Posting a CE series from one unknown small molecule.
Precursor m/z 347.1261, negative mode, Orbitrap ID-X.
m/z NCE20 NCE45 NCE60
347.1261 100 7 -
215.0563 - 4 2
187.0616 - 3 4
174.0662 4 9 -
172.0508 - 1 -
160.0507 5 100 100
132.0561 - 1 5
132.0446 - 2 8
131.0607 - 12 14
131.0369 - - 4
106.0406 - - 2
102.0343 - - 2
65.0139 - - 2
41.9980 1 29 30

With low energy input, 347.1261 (C18H15N6O2-) is the prominent product ion; with high energy input, 160.0507 (C8H6N3O-) is.
{"adduct": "[M-H]-", "fragments": "160.0507 C8H6N3O-; 131.0607 C8H7N2-; 41.9980 CNO-", "formula": "C18H16N6O2", "smiles": "Cn1nc(C(=O)N2CCc3nc4cc[nH]n4c(=O)c3C2)c2ccccc21"}
